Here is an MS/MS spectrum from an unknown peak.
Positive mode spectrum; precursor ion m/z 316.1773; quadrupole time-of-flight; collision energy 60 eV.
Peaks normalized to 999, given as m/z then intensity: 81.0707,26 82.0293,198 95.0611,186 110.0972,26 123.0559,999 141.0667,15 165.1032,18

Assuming [M+H]+, what neutral mass results? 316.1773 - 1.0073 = 315.1700 Da.
Candidate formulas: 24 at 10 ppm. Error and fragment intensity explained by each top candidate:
C16H21N5O2 +1.6 ppm, 100%
C13H22FN5O3 -2.0 ppm, 100%
C11H22ClN9 +4.3 ppm, 100%
Candidates C16H21N5O2 and C11H22ClN9 explain the spectrum equally; C16H21N5O2 is correct (+1.6 ppm, RDBE 9).
Working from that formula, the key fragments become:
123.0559 C6H7N2O+, loss of C10H15N3O
95.0611 C5H7N2+, loss of C11H15N3O2
Cleaved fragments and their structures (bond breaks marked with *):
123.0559 *C(=O)c1nc(C)[nH]c1C
95.0611 *c1nc(C)[nH]c1C
Formula C16H21N5O2 - structure Cc1noc(C23CCCC2CN(C(=O)c2nc(C)[nH]c2C)C3)n1.
